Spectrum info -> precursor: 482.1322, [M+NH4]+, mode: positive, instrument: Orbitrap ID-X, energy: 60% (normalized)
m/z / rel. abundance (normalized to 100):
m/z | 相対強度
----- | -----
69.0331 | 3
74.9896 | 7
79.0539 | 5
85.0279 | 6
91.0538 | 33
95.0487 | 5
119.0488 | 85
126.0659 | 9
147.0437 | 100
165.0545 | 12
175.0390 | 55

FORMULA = C18H24O12S
SMILES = CSC(=O)OCC1=CC(O)C2C(C(=O)O)=COC(OC3OC(CO)C(O)C(O)C3O)C12
NAME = paederosidic acid
